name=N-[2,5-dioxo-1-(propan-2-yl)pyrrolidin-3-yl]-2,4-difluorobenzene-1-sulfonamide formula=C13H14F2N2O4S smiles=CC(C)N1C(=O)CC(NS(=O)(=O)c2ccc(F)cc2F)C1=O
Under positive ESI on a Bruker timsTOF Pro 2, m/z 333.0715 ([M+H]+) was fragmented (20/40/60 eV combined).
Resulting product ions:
(70.0288 | 0.118) "C3H4NO+", (98.0240 | 0.380) "C4H4NO2+", (101.0192 | 0.222), (113.0202 | 0.872) "C6H3F2+", (129.0154 | 0.620), (132.9923 | 0.103),
(140.0706 | 0.076) "C7H10NO2+", (141.0273 | 0.133), (160.9875 | 0.768), (176.9819 | 1.000) "C6H3F2O2S+", (183.0269 | 0.060), (209.0291 | 0.060),
(220.0262 | 0.085), (291.0213 | 0.058), (291.0268 | 0.088) "C10H9F2N2O4S+", (333.0712 | 0.425) "C13H15F2N2O4S+"
